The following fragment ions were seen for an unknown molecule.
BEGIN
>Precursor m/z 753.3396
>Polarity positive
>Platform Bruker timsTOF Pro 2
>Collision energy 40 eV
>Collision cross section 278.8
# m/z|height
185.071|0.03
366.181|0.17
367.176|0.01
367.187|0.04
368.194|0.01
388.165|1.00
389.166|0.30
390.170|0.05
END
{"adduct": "[2M+Na]+", "formula": "C21H23N3O3", "rdbe": "12", "smiles": "c1c(OCC)ccc(OCC)c1NC(=O)c1ccc(Cn2cccn2)cc1"}
